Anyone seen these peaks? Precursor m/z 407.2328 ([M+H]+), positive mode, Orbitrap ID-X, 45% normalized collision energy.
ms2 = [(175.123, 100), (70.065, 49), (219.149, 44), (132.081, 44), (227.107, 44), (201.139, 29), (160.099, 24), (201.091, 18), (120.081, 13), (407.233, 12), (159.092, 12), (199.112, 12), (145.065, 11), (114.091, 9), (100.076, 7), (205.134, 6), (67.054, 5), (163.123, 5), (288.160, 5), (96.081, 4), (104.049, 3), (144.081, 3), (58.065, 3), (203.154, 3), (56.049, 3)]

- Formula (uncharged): C25H30N2O3
- Elucidated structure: OC(COc1ccc2oc3c(c2c1)CCCC3)CN1CCN(c2ccccc2)CC1
